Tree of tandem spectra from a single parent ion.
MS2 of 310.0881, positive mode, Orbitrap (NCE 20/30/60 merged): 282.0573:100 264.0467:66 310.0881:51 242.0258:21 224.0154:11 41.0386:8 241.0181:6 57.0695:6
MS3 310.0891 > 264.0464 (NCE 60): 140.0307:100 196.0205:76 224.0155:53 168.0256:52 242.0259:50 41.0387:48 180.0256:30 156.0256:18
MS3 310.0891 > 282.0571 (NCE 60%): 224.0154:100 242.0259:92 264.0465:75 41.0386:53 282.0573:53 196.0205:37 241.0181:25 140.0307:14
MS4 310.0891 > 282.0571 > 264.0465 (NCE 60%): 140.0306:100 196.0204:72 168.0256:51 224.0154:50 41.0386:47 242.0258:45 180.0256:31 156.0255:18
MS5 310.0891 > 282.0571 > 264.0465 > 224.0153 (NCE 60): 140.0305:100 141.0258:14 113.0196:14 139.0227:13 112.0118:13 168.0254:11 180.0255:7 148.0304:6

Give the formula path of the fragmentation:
C15H14F2NO4+ -(C2H6O)-> C13H8F2NO3+
C15H14F2NO4+ -(C2H4)-> C13H10F2NO4+ -(H2O)-> C13H8F2NO3+ -(C3H4)-> C10H4F2NO3+
Note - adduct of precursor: [M+H]+. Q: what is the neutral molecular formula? C15H13F2NO4. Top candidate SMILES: CCOC(=O)c1cn2c3c(c(F)c(F)cc3c1=O)OCC2C.
